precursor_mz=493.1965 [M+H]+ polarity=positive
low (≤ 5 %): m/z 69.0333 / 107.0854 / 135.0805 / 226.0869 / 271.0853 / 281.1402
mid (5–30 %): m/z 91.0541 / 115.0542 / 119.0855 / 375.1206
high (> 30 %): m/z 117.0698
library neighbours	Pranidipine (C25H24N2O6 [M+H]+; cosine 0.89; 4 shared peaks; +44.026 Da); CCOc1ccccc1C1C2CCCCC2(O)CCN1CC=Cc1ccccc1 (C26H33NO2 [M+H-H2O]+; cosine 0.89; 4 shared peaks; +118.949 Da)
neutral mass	492.1897
formula	C27H28N2O7
name	cilnidipine
smiles	COCCOC(=O)C1=C(C)NC(C)=C(C(=O)OCC=Cc2ccccc2)C1c1cccc([N+](=O)[O-])c1
instrument	Orbitrap ID-X
collision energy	stepped or merged NCE 15/20/60
